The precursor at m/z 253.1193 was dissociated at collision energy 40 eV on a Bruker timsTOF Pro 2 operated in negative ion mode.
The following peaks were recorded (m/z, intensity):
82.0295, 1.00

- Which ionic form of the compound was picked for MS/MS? [M-H]-
- Theoretical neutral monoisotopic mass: 254.1267
- Formula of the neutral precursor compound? C12H18N2O4
- Formula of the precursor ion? C12H17N2O4-
- Annotate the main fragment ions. 82.0295 C4H4NO-
- Structural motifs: carboxylic acid, methoxy, tertiary amine, pyrrolidine
- Can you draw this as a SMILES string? COCC1(C(=O)O)CCCN1Cc1cc(C)on1
